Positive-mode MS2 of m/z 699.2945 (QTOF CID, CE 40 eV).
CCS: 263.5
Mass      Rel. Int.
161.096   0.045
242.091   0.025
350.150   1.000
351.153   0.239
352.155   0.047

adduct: [2M+H]+
formula: C20H19N3O3
fragments: 350.150 C20H20N3O3+, 161.096 C11H13O+
smiles: COc1ccccc1C1CCN(C(=O)c2cc(-c3ccccn3)no2)C1
name: 2-{5-[3-(2-methoxyphenyl)pyrrolidine-1-carbonyl]-1,2-oxazol-3-yl}pyridine
